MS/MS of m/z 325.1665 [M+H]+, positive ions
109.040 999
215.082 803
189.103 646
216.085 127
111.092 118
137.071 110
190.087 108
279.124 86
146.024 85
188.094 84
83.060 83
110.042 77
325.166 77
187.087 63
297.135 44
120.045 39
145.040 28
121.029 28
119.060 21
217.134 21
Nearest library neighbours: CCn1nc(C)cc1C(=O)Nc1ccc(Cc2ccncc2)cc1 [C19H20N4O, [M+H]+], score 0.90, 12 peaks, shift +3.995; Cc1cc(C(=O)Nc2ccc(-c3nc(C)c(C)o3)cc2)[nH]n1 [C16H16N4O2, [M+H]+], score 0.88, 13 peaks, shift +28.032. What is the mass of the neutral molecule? 324.1586. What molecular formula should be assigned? C18H20N4O2. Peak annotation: 215.082 C12H11N2O2+; 189.103 C11H13N2O+; 137.071 C7H9N2O+; 111.092 C6H11N2+; 109.040 C5H5N2O+. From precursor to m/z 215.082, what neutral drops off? C6H10N2. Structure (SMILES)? CCn1nc(C)cc1C(=O)Nc1ccc(-c2nc(C)c(C)o2)cc1. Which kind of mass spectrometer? Bruker timsTOF Pro 2. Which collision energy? 40 eV. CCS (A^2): 190.6.
